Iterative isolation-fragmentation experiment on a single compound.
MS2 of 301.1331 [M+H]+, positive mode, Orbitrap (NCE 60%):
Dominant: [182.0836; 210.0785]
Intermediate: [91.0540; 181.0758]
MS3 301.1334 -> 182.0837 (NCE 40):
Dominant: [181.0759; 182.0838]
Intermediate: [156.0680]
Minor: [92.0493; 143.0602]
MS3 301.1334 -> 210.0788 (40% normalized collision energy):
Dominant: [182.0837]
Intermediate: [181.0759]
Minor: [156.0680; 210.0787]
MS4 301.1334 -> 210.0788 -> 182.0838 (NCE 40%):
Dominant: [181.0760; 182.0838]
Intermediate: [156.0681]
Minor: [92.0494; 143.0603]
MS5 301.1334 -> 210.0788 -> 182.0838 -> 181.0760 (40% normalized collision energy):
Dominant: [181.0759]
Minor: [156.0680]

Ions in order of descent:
C20H17N2O+ -(C8H7O)-> C12H10N2+
C20H17N2O+ -(C7H7)-> C13H10N2O+ -(CO)-> C12H10N2+ -(H)-> C12H9N2+
Deduce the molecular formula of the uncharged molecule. C20H16N2O
What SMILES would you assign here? c1ccc(COc2ccc(-c3nc4ccccc4[nH]3)cc2)cc1
Compound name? 2-[4-(benzyloxy)phenyl]-1H-benzimidazole
